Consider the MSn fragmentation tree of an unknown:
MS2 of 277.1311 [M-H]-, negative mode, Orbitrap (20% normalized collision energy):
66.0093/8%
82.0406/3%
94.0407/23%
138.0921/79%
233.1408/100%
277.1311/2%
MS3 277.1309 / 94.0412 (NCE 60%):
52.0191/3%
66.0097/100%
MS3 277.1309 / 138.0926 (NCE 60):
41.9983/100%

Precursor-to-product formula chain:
C13H17N4O3-, minus C9H13NO3 gives C4H4N3-
C13H17N4O3-, minus C5H5N3O2 gives C8H12NO-
1. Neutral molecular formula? C13H18N4O3
2. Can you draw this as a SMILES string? Cn1ncc(CNC(=O)C2(C(=O)O)CC3(CCC3)C2)n1
